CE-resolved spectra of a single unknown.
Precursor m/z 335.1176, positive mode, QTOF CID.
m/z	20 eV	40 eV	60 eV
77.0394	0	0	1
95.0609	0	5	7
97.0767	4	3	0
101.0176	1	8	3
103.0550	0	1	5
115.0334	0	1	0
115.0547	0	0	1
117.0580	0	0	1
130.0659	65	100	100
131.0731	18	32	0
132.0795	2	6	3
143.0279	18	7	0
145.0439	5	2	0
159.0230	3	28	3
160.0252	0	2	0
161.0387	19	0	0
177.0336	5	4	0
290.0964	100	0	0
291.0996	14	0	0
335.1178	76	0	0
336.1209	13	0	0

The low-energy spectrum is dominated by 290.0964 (C14H16N3O2S+), the high-energy spectrum by 130.0659 (C9H8N+).
Q: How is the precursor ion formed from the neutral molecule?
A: [M+H]+
Q: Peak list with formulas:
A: 290.0964 C14H16N3O2S+, 143.0279 C5H7N2OS+, 130.0659 C9H8N+
Q: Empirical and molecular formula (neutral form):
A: C15H18N4O3S
Q: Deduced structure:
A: Cc1nc(S(=O)(=O)N2Cc3ccccc3CC2C(N)=O)cn1C
